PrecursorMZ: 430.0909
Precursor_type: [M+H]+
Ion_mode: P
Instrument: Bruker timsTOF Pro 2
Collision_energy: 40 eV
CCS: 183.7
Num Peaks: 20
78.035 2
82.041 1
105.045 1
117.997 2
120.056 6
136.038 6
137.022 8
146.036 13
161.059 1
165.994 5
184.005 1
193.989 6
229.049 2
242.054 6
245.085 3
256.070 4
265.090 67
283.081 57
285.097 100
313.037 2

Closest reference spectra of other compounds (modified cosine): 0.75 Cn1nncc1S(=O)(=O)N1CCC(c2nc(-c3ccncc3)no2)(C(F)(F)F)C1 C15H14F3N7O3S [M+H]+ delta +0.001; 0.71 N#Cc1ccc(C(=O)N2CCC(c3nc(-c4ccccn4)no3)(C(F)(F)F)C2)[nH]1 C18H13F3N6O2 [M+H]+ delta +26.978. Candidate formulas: C15H14F3N7O3S (+1.2 ppm), C19H21ClFNO5S (+5.4 ppm), C21H12FN7OS (+6.6 ppm), C9H20F4N7O2PS2 (+9.9 ppm); 255 CHNOPSFCl formulas within 10 ppm. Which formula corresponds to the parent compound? C15H14F3N7O3S. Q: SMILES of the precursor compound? O=S(=O)(c1cnnn1C)N1CCC(c2nc(-c3cccnc3)no2)(C(F)(F)F)C1.
